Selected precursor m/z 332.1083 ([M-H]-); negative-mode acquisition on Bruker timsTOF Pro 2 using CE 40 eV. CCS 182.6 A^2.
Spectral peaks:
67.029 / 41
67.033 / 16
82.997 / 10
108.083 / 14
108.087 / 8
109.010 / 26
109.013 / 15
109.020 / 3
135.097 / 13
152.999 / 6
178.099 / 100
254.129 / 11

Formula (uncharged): C16H19N3O3S. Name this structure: 3-[(1-cyclopentyl-1H-pyrazol-5-yl)formamido]-3-(thiophen-2-yl)propanoic acid. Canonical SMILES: O=C(O)CC(NC(=O)c1ccnn1C1CCCC1)c1cccs1.
